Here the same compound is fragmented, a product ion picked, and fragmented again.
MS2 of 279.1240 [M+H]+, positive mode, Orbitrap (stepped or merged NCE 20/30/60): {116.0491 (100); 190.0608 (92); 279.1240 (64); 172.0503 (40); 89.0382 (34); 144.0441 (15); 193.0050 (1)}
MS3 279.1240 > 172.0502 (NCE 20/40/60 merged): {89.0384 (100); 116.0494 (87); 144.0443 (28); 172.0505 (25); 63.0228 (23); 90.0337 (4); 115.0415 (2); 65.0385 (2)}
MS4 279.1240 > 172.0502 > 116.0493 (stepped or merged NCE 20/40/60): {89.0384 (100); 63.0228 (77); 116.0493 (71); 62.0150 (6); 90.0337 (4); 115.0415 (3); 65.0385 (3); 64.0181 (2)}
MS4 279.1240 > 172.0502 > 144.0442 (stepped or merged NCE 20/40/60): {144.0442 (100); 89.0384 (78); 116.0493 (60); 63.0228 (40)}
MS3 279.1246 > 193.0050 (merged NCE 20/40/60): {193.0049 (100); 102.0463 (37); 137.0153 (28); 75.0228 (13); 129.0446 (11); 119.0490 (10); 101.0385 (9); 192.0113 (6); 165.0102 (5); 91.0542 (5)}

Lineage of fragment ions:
C16H15N4O+ -(C7H9N)-> C9H6N3O+ -(CN2O)-> C8H6N+
C16H15N4O+ -(C7H9N)-> C9H6N3O+ -(N2)-> C9H6NO+
formula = C16H14N4O
smiles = O=C(NCc1ccccc1)c1cc(-c2ccncc2)n[nH]1
